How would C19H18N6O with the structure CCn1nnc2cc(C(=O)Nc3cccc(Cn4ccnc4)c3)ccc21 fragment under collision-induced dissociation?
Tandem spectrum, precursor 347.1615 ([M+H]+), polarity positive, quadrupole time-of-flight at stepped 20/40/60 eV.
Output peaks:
347.1625:100[C19H19N6O+] 132.0449:83[C8H6NO+] 279.1245:52[C16H15N4O+] 196.0763:22 118.0292:16[C7H4NO+] 168.0810:13
Ion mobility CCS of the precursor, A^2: 183.9
